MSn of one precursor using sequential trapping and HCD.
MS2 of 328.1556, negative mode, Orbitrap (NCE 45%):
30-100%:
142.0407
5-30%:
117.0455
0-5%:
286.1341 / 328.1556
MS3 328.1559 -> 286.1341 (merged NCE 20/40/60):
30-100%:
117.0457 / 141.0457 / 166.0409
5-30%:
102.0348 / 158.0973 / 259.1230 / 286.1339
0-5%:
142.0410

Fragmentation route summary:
C20H18N5- -(CH2N2)-> C19H16N3-
- Adduct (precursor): [M-H]-
- Provide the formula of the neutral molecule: C20H19N5
- Best-matching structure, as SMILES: Cc1cc(C)c(Nc2ccnc(Nc3ccc(C#N)cc3)n2)c(C)c1
- Title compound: Dapivirine
